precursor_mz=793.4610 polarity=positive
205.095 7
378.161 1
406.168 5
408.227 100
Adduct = [2M+Na]+
Formula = C22H31N3O3
Smiles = CNC(=O)C1CCC(NC(=O)N2CC(c3ccccc3)C3COCCC32)CC1
Instrument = Bruker timsTOF Pro 2
Collision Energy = 20/40/60 eV combined
Ccs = 284.7
